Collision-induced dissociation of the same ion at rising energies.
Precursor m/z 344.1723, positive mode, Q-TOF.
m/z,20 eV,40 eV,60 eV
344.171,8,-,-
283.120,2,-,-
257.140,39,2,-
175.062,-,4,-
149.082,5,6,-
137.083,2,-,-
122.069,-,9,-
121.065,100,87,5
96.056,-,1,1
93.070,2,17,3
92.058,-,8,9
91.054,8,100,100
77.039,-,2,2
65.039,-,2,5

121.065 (C8H9O+) rules the low-energy spectrum, and 91.054 (C7H7+) rules the high-energy one.
Q: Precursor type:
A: [M+H]+
Q: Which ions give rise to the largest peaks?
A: 257.140 C14H17N4O+, 121.065 C8H9O+, 93.070 C7H9+, 91.054 C7H7+
Q: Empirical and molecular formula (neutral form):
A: C17H21N5O3
Q: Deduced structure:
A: COc1ccccc1CN(CCO)C(=O)Nc1ccn(CCC#N)n1
Q: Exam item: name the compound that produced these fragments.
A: 3-[1-(2-cyanoethyl)-1H-pyrazol-3-yl]-1-(2-hydroxyethyl)-1-[(2-methoxyphenyl)methyl]urea
